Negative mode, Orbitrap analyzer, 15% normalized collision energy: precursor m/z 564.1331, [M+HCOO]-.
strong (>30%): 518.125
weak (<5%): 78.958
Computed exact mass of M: 519.1344
Possible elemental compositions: C14H28F3N3O12S (+0.6 ppm), C23H32Cl2NO6P (+0.9 ppm), C21H22F5N5O3S (-2.8 ppm); 238 CHNOPSFCl formulas within 5 ppm
Suggest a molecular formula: C23H32Cl2NO6P
Into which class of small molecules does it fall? Steroids and steroid derivatives / Estrane steroids
Which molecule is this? Estramustine phosphate
Any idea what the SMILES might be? CC12CCC3c4ccc(OC(=O)N(CCCl)CCCl)cc4CCC3C1CCC2OP(=O)(O)O
